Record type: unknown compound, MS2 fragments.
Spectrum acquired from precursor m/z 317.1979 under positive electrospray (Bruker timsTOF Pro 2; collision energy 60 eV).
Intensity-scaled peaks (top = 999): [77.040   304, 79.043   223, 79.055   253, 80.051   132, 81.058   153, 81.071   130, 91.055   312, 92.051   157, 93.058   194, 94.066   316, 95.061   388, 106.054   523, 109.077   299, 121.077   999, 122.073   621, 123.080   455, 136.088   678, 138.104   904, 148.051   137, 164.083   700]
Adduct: [M+H]+
Formula: C17H24N4O2
Name: 1-[5-(dimethylamino)pyridin-2-yl]-3-{4-oxaspiro[bicyclo[3.2.0]heptane-6,1'-cyclobutan]-7-yl}urea
Smiles: CN(C)c1ccc(NC(=O)NC2C3CCOC3C23CCC3)nc1
